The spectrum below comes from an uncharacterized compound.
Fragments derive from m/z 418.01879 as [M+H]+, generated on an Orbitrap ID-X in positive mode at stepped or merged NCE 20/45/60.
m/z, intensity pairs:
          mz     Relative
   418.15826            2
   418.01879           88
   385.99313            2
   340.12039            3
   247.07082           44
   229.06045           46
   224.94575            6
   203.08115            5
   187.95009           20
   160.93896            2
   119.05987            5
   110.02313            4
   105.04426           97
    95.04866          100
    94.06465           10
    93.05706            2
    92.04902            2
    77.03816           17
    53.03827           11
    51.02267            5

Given [M+H]+, one obtains M = 418.01879 - 1.0073 = 417.0115 Da.
The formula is C18H13BrFN3O3 (-2.2 ppm, RDBE 13).
Identify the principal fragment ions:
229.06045 C12H9N2O3+, loss of C6H5BrFN
203.08115 C11H11N2O2+, loss of C7H3BrFNO
187.95009 C6H4BrFN+, loss of C12H10N2O3
110.02313 C5H4NO2+, loss of C13H10BrFN2O
77.03816 C6H5+, loss of C12H9BrFN3O3; phenyl
Formula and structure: C18H13BrFN3O3; COc1cc(=O)n(-c2ccccc2)nc1C(=O)Nc1ccc(Br)cc1F
